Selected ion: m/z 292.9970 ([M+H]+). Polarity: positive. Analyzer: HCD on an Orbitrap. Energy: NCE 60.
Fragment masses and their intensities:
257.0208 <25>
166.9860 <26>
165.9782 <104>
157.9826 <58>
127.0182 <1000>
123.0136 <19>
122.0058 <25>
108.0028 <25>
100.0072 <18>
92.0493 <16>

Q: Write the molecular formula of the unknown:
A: C13H9ClN2S2
Q: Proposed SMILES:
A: c1cc(N)cc(Cl)c1Sc1nc2ccccc2s1
Q: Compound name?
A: 4-(benzo[d]thiazol-2-ylthio)-3-chloroaniline
